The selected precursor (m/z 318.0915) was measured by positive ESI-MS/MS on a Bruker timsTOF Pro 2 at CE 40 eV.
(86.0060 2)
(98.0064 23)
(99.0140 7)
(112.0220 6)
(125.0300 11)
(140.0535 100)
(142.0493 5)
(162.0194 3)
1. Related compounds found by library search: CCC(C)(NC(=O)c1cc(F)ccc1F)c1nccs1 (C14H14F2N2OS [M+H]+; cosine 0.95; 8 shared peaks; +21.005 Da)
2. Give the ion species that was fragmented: [M+H]+
3. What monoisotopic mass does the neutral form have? 317.0834
4. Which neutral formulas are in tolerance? C15H15N3O3S (+2.6 ppm), C9H16N7O2PS (+5.8 ppm), C9H20ClN3O5S (+9.5 ppm); 59 CHNOPSFCl formulas within 10 ppm
5. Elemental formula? C15H15N3O3S
6. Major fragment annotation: 140.0535 C7H10NS+; 125.0300 C6H7NS+; 112.0220 C5H6NS+
7. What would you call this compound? 5-(furan-2-yl)-N-[2-(1,3-thiazol-2-yl)butan-2-yl]-1,2-oxazole-3-carboxamide
8. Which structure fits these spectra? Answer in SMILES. CCC(C)(NC(=O)c1cc(-c2ccco2)on1)c1nccs1
